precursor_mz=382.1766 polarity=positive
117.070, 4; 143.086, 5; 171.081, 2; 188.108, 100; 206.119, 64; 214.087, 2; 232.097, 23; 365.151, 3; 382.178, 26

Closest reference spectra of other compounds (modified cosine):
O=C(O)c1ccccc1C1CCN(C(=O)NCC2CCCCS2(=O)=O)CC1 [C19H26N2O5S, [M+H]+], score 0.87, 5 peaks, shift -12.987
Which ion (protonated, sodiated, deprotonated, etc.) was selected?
[M+H]+
Which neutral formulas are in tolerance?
C16H26F3N3O2S (-1.2 ppm), C21H23N3O4 (+1.2 ppm), C11H21F6N7O (-4.9 ppm), C14H28FN5O2S2 (+6.5 ppm), C19H22F3N3O2 (+7.6 ppm); 79 CHNOPSFCl formulas within 10 ppm
Elemental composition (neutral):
C21H23N3O4
Assign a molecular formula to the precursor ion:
C21H24N3O4+
Main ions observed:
232.097 C13H14NO3+, 206.119 C12H16NO2+, 188.108 C12H14NO+, 143.086 C11H11+, 117.070 C9H9+
Loss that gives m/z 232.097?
C8H10N2O
Rings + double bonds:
12
Q: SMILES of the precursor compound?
NC(=O)c1ccc(CNC(=O)N2CCC(c3ccccc3C(=O)O)CC2)cc1
Instrument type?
Bruker timsTOF Pro 2
Energy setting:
20 eV
CCS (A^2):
186.9
